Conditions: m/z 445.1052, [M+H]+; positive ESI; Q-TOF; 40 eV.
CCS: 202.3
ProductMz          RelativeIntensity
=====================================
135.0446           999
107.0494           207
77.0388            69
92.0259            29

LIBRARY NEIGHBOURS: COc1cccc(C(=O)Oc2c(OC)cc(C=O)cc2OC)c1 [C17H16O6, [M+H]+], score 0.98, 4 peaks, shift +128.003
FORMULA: C19H19F3N2O5S
DIAGNOSTIC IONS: 135.0446 = methylenedioxybenzyl or methoxybenzoyl; 77.0388 = phenyl
RDBE: 10
SMILES: COc1cccc(C(=O)N2CCN(S(=O)(=O)c3ccc(OC(F)(F)F)cc3)CC2)c1
